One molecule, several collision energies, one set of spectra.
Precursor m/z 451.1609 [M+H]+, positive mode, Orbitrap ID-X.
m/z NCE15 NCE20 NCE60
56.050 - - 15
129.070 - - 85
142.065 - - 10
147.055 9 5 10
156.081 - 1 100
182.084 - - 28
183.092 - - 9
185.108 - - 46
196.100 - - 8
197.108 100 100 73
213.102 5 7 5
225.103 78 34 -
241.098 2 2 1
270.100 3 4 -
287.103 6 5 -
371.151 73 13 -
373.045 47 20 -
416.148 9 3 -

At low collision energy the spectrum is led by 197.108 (C13H13N2+); at high energy, 156.081 (C11H10N+) takes over.
Fragments	371.151 C22H19N4O2+; 225.103 C14H13N2O+; 197.108 C13H13N2+; 185.108 C12H13N2+; 182.084 C12H10N2+; 156.081 C11H10N+; 142.065 C10H8N+; 56.050 C3H6N+
Formula	C23H22N4O6
Class	Organoheterocyclic compounds > Diazanaphthalenes > Benzodiazines
Smiles	CC1(C)C(=O)N2c3ccccc3C(O)(CC(C(=O)O)n3cnc4ccccc4c3=O)C2N1O
